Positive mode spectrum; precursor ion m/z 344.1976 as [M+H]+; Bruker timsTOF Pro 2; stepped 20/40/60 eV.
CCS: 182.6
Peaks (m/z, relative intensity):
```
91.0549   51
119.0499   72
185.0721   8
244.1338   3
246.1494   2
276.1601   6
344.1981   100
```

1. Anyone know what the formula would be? C19H25N3O3
2. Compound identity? 4-{3-[(1H-imidazol-1-yl)methyl]benzoyl}-6-(methoxymethyl)-2,2-dimethylmorpholine
3. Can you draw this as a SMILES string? COCC1CN(C(=O)c2cccc(Cn3ccnc3)c2)CC(C)(C)O1
